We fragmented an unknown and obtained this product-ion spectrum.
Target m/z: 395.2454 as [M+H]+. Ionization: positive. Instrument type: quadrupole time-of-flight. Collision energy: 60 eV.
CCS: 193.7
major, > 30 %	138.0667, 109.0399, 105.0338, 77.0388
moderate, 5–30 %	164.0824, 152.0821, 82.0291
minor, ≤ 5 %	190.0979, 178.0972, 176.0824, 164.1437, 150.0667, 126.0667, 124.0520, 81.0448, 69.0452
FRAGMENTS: 138.0667 C6H8N3O+; 105.0338 C7H5O+; 77.0388 C6H5+
DIAGNOSTIC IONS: 105.0338 = benzoyl, 77.0388 = phenyl
FORMULA: C23H30N4O2
RDBE: 11
GROUPS: amide; methoxy; aniline nitrogen; benzene ring; piperidine; pyrimidine
SMILES: COc1ccnc(N2CCC(C3CCCCCN3C(=O)c3ccccc3)CC2)n1
NAME: 1-benzoyl-2-[1-(4-methoxypyrimidin-2-yl)piperidin-4-yl]azepane
